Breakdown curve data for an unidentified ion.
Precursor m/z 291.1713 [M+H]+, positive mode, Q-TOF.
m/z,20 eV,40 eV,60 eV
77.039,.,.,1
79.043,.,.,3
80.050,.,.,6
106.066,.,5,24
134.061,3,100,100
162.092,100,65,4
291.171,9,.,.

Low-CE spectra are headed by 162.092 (C10H12NO+); high-CE spectra are headed by 134.061 (C8H8NO+).
- Formula: C16H22N2O3
- Structure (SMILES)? O=C(NC1CCCOC1c1ccncc1)C1CCCOC1
